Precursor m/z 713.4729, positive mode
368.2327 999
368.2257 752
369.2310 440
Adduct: [2M+Na]+. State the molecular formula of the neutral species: C20H31N3O2. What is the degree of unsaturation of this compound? 7. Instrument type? Bruker timsTOF Pro 2. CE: 40 eV. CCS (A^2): 273.9.
